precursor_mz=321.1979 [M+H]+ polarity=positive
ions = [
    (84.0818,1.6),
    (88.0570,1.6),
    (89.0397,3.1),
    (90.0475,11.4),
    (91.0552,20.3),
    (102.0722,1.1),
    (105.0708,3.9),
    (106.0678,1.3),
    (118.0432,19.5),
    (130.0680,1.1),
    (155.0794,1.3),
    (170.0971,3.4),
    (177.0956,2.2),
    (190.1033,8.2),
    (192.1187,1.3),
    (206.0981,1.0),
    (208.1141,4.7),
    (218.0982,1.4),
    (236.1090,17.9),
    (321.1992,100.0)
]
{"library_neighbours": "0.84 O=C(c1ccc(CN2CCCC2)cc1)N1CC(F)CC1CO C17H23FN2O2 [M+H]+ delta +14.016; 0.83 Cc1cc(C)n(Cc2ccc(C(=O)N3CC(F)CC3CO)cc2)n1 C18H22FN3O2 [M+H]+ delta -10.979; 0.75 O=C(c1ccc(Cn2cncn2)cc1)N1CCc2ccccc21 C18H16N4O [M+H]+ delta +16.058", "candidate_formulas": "C20H29ClO (-0.2 ppm), C18H25FN2O2 (+1.9 ppm), C17H30ClFO2 (-3.8 ppm), C10H24N8O4 (-4.5 ppm); 18 CHNOPSFCl formulas within 10 ppm", "formula": "C18H25FN2O2", "smiles": "O=C(c1ccc(CN2CCCCC2)cc1)N1CC(F)CC1CO", "instrument": "Bruker timsTOF Pro 2", "collision_energy": "20/40/60 eV combined", "ccs": "186.6"}
